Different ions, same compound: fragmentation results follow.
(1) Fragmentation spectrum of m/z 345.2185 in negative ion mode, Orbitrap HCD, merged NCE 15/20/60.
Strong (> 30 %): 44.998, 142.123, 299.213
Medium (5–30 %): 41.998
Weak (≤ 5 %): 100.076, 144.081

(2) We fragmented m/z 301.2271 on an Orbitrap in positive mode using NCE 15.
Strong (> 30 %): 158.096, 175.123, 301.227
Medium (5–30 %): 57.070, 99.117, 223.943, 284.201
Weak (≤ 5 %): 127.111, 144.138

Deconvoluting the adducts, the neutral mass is 300.2203 from 345.2185 as [M+HCOO]-, 300.2198 from 301.2271 as [M+H]+.
Empirical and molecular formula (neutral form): C19H28N2O
Fragment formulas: from the [M+HCOO]- precursor, 299.213 C19H27N2O-; 41.998 CNO-
What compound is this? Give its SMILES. CCCC(CCC)C(=O)NCCc1c[nH]c2ccc(C)cc12
What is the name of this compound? N-[2-(5-methyl-1H-indol-3-yl)ethyl]-2-propylpentanamide
